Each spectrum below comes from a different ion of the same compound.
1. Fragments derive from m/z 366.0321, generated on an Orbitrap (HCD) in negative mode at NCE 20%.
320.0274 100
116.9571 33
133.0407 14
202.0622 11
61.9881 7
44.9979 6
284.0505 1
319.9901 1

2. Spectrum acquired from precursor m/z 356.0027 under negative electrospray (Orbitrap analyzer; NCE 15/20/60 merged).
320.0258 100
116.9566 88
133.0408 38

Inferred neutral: 321.0339 from 366.0321 as [M+HCOO]-, 321.0333 from 356.0027 as [M+Cl]-
1. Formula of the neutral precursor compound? C14H12ClN3O2S
2. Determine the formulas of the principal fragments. from the [M+HCOO]- precursor, 320.0274 C14H11ClN3O2S-, 202.0622 C10H8N3O2-, 133.0407 C7H5N2O-, 116.9571 C4H2ClS-
3. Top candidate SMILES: n1cc(-c2ccoc2)cn1CCNC(=O)c1ccc(Cl)s1
